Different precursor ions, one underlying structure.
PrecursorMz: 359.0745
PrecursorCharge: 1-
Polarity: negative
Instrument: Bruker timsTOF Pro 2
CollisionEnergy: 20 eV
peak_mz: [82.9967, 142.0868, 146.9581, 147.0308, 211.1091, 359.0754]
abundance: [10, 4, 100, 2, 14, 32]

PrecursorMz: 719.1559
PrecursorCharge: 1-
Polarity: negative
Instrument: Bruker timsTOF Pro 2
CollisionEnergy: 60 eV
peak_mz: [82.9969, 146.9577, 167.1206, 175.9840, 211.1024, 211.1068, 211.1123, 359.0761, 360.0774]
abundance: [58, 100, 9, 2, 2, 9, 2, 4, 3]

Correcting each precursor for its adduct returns 360.0818 from 359.0745 as [M-H]-; 360.0816 from 719.1559 as [2M-H]-.
State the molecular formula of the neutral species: C14H20N2O5S2. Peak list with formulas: from the [2M-H]- precursor, 167.1206 C9H15N2O-, 146.9577 C4H3O2S2-, 82.9969 C4H3S-. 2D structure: CN(CC(=O)NC1(C(=O)O)CCCCC1)S(=O)(=O)c1cccs1.
